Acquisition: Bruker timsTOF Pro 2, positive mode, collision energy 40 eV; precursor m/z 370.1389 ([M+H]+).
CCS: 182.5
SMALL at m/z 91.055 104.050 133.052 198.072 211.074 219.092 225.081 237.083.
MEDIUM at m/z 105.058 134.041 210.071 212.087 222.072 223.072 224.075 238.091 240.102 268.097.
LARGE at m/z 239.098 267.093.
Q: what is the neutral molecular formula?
C20H20FN3OS
Which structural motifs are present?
amide, aniline nitrogen, nitrile, thioether, benzene ring, aryl fluoride
Give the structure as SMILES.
Cc1c(NCc2cc(F)ccc2C#N)cccc1C(=O)N1CCSCC1
